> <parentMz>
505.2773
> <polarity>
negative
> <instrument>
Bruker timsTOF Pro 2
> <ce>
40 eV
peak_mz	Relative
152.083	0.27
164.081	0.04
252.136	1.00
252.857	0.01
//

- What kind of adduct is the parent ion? [2M-H]-
- Neutral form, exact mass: 253.1426
- Identify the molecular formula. C12H19N3O3
- Structure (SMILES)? CC(C)c1cc(C(=O)NCC(C)(C)C(=O)O)n[nH]1
